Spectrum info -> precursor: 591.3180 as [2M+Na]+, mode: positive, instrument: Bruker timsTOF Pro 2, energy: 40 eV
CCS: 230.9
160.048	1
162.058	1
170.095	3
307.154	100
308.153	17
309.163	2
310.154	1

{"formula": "C16H20N4O", "smiles": "CCn1cc(NC(=O)N(C)C2Cc3ccccc3C2)cn1"}
